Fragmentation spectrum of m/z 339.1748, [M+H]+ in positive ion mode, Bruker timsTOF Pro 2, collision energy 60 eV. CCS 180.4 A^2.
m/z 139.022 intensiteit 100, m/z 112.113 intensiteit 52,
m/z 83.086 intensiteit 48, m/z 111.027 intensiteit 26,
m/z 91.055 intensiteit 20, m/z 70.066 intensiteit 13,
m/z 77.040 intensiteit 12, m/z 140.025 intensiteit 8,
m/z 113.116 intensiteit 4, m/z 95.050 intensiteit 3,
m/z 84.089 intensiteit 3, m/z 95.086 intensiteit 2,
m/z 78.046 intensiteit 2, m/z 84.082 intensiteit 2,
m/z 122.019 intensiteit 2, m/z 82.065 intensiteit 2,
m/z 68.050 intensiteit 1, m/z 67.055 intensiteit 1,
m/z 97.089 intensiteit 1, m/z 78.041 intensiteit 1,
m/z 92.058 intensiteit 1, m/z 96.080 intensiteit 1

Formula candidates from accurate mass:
C15H31O4PS (-1.6 ppm), C17H26N2O3S (+3.3 ppm), C16H29Cl2FN2 (-4.9 ppm); 42 CHNOPSFCl formulas within 10 ppm
Which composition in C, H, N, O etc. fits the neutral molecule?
C17H26N2O3S
Fragment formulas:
139.022 C7H7OS+; 112.113 C7H14N+; 111.027 C6H7S+; 95.050 C6H7O+; 91.055 C7H7+; 83.086 C6H11+; 77.040 C6H5+; 70.066 C4H8N+
Which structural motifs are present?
amide, sulfone, secondary amine, benzene ring, piperidine
Predicted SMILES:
Cc1ccc(S(=O)(=O)CCC(=O)NC2CCNCC2(C)C)cc1
